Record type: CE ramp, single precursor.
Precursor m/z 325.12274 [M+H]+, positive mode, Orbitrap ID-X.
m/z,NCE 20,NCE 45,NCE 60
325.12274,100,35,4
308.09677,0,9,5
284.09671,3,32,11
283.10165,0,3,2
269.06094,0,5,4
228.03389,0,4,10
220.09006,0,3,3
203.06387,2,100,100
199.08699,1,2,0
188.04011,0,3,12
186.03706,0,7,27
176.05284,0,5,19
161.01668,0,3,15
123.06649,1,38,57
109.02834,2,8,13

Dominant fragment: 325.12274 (C16H17N6S+) at low energy, 203.06387 (C11H11N2S+) at high energy.
1. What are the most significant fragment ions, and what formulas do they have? 284.09671 C14H14N5S+; 203.06387 C11H11N2S+; 188.04011 C10H8N2S+; 186.03706 C11H8NS+; 161.01668 C8H5N2S+; 123.06649 C5H7N4+
2. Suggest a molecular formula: C16H16N6S
3. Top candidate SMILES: Nc1c(C#N)c(C)nn1-c1ncnc2sc3c(c12)CCCCC3
